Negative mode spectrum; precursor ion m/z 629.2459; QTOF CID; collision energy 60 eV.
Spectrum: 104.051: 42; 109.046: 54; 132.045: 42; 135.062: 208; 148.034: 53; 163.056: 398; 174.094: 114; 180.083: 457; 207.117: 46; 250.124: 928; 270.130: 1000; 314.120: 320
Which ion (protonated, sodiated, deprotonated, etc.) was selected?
[2M-H]-
What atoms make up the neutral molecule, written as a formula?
C18H18FNO3
Structure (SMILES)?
CC(Cc1cccc(F)c1)C(=O)NCc1ccc(C(=O)O)cc1
